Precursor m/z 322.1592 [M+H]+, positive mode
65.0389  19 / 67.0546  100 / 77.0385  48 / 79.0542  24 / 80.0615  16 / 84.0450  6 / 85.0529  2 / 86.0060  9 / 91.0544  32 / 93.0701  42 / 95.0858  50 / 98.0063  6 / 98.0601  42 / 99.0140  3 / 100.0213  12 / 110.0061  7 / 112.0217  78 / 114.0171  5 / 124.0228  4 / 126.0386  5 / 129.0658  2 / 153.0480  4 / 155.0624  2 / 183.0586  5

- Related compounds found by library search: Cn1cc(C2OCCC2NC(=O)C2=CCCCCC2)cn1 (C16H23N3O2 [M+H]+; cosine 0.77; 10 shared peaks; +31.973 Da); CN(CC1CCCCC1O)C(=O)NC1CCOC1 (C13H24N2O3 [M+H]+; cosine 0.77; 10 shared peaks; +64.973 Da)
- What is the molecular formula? C16H23N3O2S
- Can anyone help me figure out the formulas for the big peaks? 112.0217 C5H6NS+; 95.0858 C7H11+; 67.0546 C5H7+
- Molecular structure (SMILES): O=C(CN1CCOC(c2nccs2)C1)NC(C1CC1)C1CC1
- MS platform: Bruker timsTOF Pro 2
- Collision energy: 60 eV
- CCS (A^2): 177.7
